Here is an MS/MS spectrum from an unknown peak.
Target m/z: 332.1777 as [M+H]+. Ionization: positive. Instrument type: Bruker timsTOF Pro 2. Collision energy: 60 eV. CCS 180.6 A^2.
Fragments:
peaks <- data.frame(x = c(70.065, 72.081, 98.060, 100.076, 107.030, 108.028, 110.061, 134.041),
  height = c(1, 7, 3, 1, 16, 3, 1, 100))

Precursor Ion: C18H23FN3O2+
Formula: C18H22FN3O2
Smiles: N#Cc1ccc(F)c(CN2CCCC(O)(C(=O)N3CCCC3)C2)c1
Name: 4-fluoro-3-{[3-hydroxy-3-(pyrrolidine-1-carbonyl)piperidin-1-yl]methyl}benzonitrile
